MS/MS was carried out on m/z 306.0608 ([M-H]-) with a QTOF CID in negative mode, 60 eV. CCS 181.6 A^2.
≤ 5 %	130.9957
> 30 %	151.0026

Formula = C15H14FNO3S
Precursor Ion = C15H13FNO3S-
Fragments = 151.0026 C8H4FS-, 130.9957 C8H3S-
Groups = carboxylic acid, amide, benzene ring, piperidine, thiophene, aryl fluoride
Name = 1-(5-fluoro-1-benzothiophene-2-carbonyl)piperidine-3-carboxylic acid
Smiles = C1CCN(C(=O)c2cc3cc(F)ccc3s2)CC1C(=O)O
